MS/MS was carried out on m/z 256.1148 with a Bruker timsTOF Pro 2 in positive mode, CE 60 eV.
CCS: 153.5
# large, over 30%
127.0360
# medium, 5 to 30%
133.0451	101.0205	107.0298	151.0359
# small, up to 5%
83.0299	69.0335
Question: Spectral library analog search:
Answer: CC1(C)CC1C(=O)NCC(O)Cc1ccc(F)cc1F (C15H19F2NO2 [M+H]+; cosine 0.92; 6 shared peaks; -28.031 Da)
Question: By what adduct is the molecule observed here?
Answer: [M+H]+
Question: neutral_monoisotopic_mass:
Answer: 255.1071
Question: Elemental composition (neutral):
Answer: C13H15F2NO2
Question: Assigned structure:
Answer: O=C(NCC(O)Cc1ccc(F)cc1F)C1CC1
